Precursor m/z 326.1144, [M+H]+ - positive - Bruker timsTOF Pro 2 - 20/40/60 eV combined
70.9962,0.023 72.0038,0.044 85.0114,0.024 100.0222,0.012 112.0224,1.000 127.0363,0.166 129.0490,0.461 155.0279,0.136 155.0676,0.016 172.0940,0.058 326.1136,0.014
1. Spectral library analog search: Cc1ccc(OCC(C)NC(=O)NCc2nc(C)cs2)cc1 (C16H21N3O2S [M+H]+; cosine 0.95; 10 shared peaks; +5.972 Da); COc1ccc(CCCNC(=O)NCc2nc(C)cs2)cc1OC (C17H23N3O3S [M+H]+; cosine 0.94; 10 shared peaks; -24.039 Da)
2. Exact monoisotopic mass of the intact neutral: 325.1060
3. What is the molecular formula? C15H17F2N3OS
4. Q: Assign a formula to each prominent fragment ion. 172.0940 C9H12F2N+; 155.0279 C6H7N2OS+; 127.0363 C7H5F2+
5. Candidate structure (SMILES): Cc1csc(CNC(=O)NC(C)Cc2c(F)cccc2F)n1
